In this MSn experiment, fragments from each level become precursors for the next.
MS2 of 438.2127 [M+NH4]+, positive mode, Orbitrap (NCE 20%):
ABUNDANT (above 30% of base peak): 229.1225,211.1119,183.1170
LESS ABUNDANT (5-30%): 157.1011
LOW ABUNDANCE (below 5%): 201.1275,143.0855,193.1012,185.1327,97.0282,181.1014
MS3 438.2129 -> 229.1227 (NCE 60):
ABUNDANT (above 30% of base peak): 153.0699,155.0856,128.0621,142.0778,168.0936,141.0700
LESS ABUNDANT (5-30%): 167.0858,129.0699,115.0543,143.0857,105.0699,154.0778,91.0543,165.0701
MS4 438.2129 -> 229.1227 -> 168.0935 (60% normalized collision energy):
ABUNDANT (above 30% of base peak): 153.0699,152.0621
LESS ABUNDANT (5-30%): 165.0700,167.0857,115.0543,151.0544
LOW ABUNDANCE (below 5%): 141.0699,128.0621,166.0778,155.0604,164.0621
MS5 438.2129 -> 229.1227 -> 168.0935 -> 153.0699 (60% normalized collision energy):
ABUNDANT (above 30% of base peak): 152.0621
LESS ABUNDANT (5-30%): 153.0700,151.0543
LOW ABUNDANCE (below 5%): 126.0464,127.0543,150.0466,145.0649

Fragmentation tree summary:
C22H32NO8+ -(C7H15NO6)-> C15H17O2+
FORMULA	C22H28O8
CLASS	Lipids and lipid-like molecules > Prenol lipids
NP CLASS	Terpenoids > Sesquiterpenoids
SMILES	C=C1C(=O)OC2C=C(C)C(OC(C)=O)CC=C(C)CC(OC(=O)C(=CCO)CO)C12
REPORTED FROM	Schkuhria pinnata, Eupatorium cannabinum, Eupatorium glehnii, Eupatorium chinense, among others
